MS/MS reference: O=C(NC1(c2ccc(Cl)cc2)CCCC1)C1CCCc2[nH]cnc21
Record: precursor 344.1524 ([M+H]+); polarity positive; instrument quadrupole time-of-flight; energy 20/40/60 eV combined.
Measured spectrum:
small peaks (below 5%): m/z 104.051 [C7H6N+]
mid-size peaks (5-30%): m/z 149.072, 94.066 [C6H8N+]
big peaks (above 30% of base peak): m/z 166.099, 121.077, 125.016 [C7H6Cl+], 179.063 [C11H12Cl+]
Collision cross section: 187.4
